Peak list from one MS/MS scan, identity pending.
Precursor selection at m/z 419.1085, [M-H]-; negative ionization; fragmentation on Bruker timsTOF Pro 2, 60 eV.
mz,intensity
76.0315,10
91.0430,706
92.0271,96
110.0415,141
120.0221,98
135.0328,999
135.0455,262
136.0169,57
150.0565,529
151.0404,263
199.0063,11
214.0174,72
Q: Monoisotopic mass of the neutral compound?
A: 420.1155
Q: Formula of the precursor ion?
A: C20H20FN2O5S-
Q: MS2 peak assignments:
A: 214.0174 C8H8NO4S-; 135.0455 C8H7O2-; 120.0221 C7H4O2-; 110.0415 C6H5FN-; 92.0271 C6H4O-; 91.0430 C6H5N-
Q: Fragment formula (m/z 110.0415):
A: C6H5FN-
Q: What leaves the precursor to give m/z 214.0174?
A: C12H12FNO
Q: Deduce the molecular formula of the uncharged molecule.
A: C20H21FN2O5S
Q: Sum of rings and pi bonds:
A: 11
Q: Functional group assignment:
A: ester; amide; methoxy; sulfonamide; benzene ring; piperidine; aryl fluoride
Q: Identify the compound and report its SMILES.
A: COC(=O)c1ccc(S(=O)(=O)N2CCC(C(=O)Nc3ccc(F)cc3)CC2)cc1
Q: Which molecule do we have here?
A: methyl 4-({4-[(4-fluorophenyl)carbamoyl]piperidin-1-yl}sulfonyl)benzoate
